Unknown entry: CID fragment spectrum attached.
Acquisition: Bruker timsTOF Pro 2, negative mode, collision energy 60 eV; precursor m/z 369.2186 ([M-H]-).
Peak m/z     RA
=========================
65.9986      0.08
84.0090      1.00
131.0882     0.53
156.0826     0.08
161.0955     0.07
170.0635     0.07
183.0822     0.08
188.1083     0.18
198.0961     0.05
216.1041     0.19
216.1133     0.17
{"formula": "C22H30N2O3", "groups": "amide; alcohol; benzene ring; pyrrolidine", "smiles": "O=C(CCC1CCC1)NC1CN(C(=O)c2cccc3c2CCCC3)CC1O"}
